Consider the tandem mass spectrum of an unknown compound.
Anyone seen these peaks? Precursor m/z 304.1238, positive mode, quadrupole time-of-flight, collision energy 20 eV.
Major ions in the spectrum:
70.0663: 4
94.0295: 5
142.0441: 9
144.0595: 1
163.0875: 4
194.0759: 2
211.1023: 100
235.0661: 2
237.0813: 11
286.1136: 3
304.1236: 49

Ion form [M+H]+; neutral M computed as 304.1238 - 1.0073 = 303.1165.
Within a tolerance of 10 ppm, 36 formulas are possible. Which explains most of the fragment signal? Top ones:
C11H18FN5O2S 0.0 ppm, 100%
C12H22N3O2PS -1.7 ppm, 100%
C8H16F3N5O4 +3.6 ppm, 100%
C14H17N5OS +3.8 ppm, 100%
Same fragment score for C14H17N5OS and C8H16F3N5O4; reported formula C14H17N5OS (error +3.8 ppm, RDBE 9).
Top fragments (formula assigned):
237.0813 C10H13N4OS+, loss of C4H5N
211.1023 C9H15N4S+, loss of C5H3NO
142.0441 C5H8N3S+, loss of C9H10N2O
94.0295 C5H4NO+, loss of C9H14N4S
70.0663 C4H8N+, loss of C10H10N4OS
Bond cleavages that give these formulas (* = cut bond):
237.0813 *C(=O)NC1(CNc2nc(C3CC3)ns2)CC1
211.1023 *NC1(CNc2nc(C3CC3)ns2)CC1
142.0441 *Nc1nc(C2CC2)ns1
94.0295 *C(=O)c1ccc[nH]1
Structure: O=C(NC1(CNc2nc(C3CC3)ns2)CC1)c1ccc[nH]1 (C14H17N5OS).
